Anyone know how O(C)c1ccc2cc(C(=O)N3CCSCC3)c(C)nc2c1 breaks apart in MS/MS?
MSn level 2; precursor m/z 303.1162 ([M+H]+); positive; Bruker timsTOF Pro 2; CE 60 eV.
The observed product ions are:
mass = [102.0475,115.0553,116.0528,128.0511,129.0581,131.0741,141.0582,145.0658,156.0452,157.0531,159.0685,172.0767];
rel_int = [19,18,10,12,93,26,33,29,12,74,24,100];
ion = ["","","","C9H6N+","C9H7N+","C9H9N+","C10H7N+","","C10H6NO+","C10H7NO+","C10H9NO+","C11H10NO+"]
CCS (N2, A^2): 173.1
